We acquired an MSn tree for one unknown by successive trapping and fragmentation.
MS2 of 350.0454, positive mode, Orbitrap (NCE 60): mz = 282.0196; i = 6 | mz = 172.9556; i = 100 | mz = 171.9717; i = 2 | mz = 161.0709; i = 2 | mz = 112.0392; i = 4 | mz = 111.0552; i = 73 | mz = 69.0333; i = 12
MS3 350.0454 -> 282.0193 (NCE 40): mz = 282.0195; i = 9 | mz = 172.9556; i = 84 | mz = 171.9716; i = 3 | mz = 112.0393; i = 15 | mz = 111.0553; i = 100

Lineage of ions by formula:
C16H14Cl2N3O2+ -(C4H4O)-> C12H10Cl2N3O+
1. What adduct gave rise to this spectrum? [M+H]+
2. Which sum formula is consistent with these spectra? C16H13Cl2N3O2
3. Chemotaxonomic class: Benzene and substituted derivatives / Benzoic acids and derivatives
4. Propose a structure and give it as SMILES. O=C(Nc1ccnc(NC(=O)C2CC2)c1)c1c(Cl)cccc1Cl
